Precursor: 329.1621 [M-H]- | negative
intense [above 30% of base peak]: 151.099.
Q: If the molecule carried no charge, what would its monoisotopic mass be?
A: 330.1692
Q: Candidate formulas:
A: C17H22N4O3 (+0.6 ppm), C11H23N8O2P (+3.7 ppm), C14H29ClF2N2S (-4.3 ppm), C9H27ClN8OS (-7.1 ppm), C15H29F3S2 (+9.4 ppm); 40 CHNOPSFCl formulas within 10 ppm
Q: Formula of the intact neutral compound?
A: C17H22N4O3
Q: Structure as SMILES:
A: COc1ccc(CC(=O)N2CCCCC2c2nc[nH]n2)cc1OC
Q: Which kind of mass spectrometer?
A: Bruker timsTOF Pro 2
Q: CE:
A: 40 eV
Q: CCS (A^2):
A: 185.3
